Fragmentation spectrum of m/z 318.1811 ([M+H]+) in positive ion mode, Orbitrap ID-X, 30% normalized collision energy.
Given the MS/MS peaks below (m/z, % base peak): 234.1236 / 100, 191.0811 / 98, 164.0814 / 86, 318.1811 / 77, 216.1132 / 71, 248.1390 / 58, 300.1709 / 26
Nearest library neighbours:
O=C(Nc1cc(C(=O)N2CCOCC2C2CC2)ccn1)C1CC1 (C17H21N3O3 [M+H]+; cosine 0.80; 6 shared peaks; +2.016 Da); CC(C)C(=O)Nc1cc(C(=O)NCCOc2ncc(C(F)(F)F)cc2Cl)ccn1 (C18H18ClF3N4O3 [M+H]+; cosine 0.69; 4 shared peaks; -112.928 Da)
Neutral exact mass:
317.1739
Give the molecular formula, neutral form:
C17H23N3O3
Major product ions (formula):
234.1236 C12H16N3O2+, 191.0811 C10H11N2O2+, 164.0814 C8H10N3O+
Candidate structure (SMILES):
CC(C)C(=O)Nc1cc(C(=O)N2CCOCC2C2CC2)ccn1
Proper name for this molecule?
N-[4-(3-cyclopropylmorpholine-4-carbonyl)pyridin-2-yl]-2-methylpropanamide
